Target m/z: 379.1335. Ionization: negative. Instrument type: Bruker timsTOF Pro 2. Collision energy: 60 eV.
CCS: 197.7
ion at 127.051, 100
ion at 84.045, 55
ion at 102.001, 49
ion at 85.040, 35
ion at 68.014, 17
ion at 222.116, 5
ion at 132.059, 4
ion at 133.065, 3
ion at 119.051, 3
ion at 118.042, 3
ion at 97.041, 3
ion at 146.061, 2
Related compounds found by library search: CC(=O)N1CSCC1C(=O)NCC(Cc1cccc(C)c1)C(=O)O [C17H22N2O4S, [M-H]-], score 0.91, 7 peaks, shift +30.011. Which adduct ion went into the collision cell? [M-H]-. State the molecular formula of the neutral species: C18H24N2O5S. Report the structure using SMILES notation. CCOc1ccc(CC(CNC(=O)C2CSCN2C(C)=O)C(=O)O)cc1. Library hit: 3-[(3-acetyl-1,3-thiazolidin-4-yl)formamido]-2-[(4-ethoxyphenyl)methyl]propanoic acid.
